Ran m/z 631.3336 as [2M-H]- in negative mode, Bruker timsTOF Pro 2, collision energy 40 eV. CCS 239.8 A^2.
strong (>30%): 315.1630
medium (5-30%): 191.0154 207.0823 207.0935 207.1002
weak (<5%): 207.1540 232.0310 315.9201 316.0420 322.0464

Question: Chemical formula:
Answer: C17H21FN4O
Question: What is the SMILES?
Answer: CCc1cc(CNC(=O)C2CCN(c3ccccc3F)C2)[nH]n1
Question: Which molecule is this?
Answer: N-[(3-ethyl-1H-pyrazol-5-yl)methyl]-1-(2-fluorophenyl)pyrrolidine-3-carboxamide
